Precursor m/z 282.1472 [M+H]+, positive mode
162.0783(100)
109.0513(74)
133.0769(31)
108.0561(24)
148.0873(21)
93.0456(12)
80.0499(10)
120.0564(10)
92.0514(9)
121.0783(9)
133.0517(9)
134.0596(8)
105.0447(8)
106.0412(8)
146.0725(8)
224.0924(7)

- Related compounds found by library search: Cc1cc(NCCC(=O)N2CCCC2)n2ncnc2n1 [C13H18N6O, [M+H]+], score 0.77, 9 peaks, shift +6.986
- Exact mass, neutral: 281.1389
- Formulas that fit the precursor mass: C16H18F3N (+2.8 ppm), C13H20ClN5 (-2.8 ppm), C14H15N7 (+3.7 ppm), C10H20FN3O5 (+4.4 ppm), C18H19NO2 (-5.9 ppm); 21 CHNOPSFCl formulas within 10 ppm
- Provide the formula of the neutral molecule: C14H15N7
- Annotate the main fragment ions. 162.0783 C7H8N5+; 148.0873 C8H10N3+; 133.0769 C8H9N2+
- Structure, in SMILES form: N1(c2cc(C)nc3ncnn23)CCc2cnc(C)nc2C1
- Common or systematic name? 5-methyl-7-{2-methyl-5H,6H,7H,8H-pyrido[3,4-d]pyrimidin-7-yl}-[1,2,4]triazolo[1,5-a]pyrimidine
- Which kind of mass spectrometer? Bruker timsTOF Pro 2
- CE: 60 eV
- CCS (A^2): 263.5
